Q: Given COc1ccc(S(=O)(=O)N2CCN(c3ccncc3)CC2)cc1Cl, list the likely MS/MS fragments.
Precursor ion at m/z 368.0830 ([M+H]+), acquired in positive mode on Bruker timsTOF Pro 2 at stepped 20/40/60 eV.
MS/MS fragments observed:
n mass/charge height Ion
1 79.041 142 C5H5N+
2 93.058 60
3 107.061 486 C6H7N2+
4 108.068 601 C6H8N2+
5 120.068 26 C7H8N2+
6 121.076 263 C7H9N2+
7 134.072 38
8 135.092 106 C8H11N2+
9 162.103 161 C9H12N3+
10 163.110 101
11 368.084 999 C16H19ClN3O3S+
Collision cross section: 188.1
